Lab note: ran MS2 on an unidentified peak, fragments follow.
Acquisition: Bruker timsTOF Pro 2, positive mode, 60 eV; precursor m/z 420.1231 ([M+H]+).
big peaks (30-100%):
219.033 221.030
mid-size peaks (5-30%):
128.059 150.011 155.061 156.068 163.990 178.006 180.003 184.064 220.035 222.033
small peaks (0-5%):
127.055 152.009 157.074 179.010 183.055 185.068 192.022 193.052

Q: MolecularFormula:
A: C22H18ClN5O2
Q: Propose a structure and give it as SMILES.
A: Cc1cc(Oc2ncccn2)ccc1NC(=O)c1cn(C)nc1-c1ccccc1Cl
